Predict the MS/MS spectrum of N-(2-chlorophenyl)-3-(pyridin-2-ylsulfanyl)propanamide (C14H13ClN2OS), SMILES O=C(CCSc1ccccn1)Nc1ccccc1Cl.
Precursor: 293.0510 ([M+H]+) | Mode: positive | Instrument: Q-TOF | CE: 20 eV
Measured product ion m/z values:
Tall (over 30%) at m/z 112.0222 [C5H6NS+] 182.0371 [C9H9ClNO+].
Medium (5 to 30%) at m/z 166.0326 [C8H8NOS+].
Short (up to 5%) at m/z 293.0517 [C14H14ClN2OS+].
